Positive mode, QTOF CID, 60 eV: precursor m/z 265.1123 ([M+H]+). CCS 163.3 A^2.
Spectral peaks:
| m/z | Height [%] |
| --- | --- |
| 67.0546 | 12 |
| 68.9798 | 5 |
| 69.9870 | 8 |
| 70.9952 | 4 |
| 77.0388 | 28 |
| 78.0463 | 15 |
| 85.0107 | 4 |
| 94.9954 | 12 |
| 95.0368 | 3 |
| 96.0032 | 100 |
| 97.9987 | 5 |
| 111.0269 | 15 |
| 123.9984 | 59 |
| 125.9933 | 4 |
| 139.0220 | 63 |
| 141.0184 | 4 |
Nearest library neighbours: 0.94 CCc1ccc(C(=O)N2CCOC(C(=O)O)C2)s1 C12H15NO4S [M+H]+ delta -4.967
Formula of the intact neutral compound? C12H16N4OS
Which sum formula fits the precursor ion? C12H17N4OS+
Which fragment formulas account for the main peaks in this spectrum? 139.0220 C7H7OS+; 111.0269 C6H7S+; 96.0032 C5H4S+; 94.9954 C5H3S+; 85.0107 C4H5S+
Compound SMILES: CCn1cnnc1CNC(=O)c1ccc(CC)s1
